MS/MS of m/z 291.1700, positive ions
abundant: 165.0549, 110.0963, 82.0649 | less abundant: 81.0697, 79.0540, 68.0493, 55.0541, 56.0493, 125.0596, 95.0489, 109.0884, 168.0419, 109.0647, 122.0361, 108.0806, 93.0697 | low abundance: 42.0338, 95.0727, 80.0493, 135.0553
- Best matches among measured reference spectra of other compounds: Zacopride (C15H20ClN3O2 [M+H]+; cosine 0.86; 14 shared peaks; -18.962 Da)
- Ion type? [M+H]+
- Formula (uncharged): C16H22N2O3
- Main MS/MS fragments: 165.0549 C9H9O3+; 110.0963 C7H12N+; 82.0649 C5H8N+; 81.0697 C6H9+; 79.0540 C6H7+; 68.0493 C4H6N+; 56.0493 C3H6N+; 55.0541 C4H7+
- Compound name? (S)-2,5-dimethoxy-N-(quinuclidin-3-yl)benzamide
- Structure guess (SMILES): O(C)c1ccc(OC)cc1C(=O)NC1CN2CCC1CC2
- Instrument: Orbitrap ID-X
- Collision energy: NCE 60
